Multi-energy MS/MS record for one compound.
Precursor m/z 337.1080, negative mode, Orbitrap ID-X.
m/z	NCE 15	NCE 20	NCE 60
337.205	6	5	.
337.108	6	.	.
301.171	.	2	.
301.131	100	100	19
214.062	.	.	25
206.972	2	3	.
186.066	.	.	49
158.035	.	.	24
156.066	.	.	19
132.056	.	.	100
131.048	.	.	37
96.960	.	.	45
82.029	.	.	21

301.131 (C15H17N4O3-) is most intense at low collision energy but is overtaken by 132.056 (C7H6N3-) at high collision energy.
{"adduct": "[M+Cl]-", "fragments": "301.131 C15H17N4O3-; 214.062 C11H8N3O2-; 186.066 C10H8N3O-; 158.035 C8H4N3O-; 156.066 C7H10NO3-; 132.056 C7H6N3-; 131.048 C7H5N3-; 82.029 C4H4NO-", "formula": "C15H18N4O3", "smiles": "COCCN1CC(C(=O)Nc2ccc3[nH]ncc3c2)CC1=O"}
